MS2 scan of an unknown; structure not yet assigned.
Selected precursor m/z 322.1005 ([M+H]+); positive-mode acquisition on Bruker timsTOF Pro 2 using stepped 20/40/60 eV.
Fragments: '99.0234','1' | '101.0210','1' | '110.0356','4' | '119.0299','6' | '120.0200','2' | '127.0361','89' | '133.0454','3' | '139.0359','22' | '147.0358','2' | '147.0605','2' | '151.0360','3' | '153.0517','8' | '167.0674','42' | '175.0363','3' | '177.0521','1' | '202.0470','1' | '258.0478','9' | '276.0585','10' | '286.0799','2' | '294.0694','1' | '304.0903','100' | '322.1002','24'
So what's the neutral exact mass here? 321.0925. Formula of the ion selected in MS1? C15H14F2N3O3+. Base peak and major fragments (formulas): 304.0903 C15H12F2N3O2+, 276.0585 C13H8F2N3O2+, 258.0478 C13H6F2N3O+, 167.0674 C10H9F2+, 153.0517 C9H7F2+, 139.0359 C8H5F2+, 133.0454 C9H6F+, 127.0361 C7H5F2+. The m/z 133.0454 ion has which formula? C9H6F+. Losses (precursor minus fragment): H2O (water) to 304.0903. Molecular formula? C15H13F2N3O3. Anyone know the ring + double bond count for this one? 10. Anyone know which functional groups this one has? carboxylic acid; amide; benzene ring; pyrazole; aryl fluoride. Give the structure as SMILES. O=C(O)c1cc(NC(=O)C2(c3c(F)cccc3F)CCC2)n[nH]1.
